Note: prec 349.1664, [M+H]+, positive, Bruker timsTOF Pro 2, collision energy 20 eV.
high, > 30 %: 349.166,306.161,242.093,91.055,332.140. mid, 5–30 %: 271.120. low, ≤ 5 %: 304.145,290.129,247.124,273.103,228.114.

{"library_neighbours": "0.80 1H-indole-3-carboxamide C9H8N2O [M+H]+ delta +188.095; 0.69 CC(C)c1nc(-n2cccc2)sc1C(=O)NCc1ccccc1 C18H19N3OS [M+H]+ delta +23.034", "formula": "C20H20N4O2", "fragments": "332.140 C20H18N3O2+, 306.161 C19H20N3O+, 304.145 C19H18N3O+, 290.129 C18H16N3O+, 271.120 C14H15N4O2+, 242.093 C13H12N3O2+, 91.055 C7H7+", "rdbe": "13", "smiles": "CN(Cc1ccccc1)C(=O)Cn1cc(C(N)=O)c(-c2ccccc2)n1"}
